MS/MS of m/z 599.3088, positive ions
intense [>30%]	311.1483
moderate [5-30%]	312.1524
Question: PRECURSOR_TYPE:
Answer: [2M+Na]+
Question: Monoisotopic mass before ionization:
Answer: 288.1586
Question: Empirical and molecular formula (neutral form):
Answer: C15H20N4O2
Question: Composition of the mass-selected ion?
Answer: C30H40N8NaO4+
Question: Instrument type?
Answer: Bruker timsTOF Pro 2
Question: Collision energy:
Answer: 20/40/60 eV combined
Question: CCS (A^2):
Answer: 250.0
